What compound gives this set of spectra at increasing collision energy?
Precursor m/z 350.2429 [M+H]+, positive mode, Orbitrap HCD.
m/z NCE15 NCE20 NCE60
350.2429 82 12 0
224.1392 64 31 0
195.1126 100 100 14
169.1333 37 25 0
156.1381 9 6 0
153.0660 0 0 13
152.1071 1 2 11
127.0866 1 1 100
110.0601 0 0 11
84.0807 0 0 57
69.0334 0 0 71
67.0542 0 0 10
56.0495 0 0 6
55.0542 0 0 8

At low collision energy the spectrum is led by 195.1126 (C10H15N2O2+); at high energy, 127.0866 (C6H11N2O+) takes over.
{"fragments": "224.1392 C11H18N3O2+, 195.1126 C10H15N2O2+, 169.1333 C9H17N2O+, 153.0660 C7H9N2O2+, 152.1071 C9H14NO+, 127.0866 C6H11N2O+, 110.0601 C6H8NO+, 84.0807 C5H10N+", "formula": "C19H31N3O3", "smiles": "CC(C)(CNC(=O)NC1CCN(C(=O)C2CC2)CC1)C1=CCOCC1"}
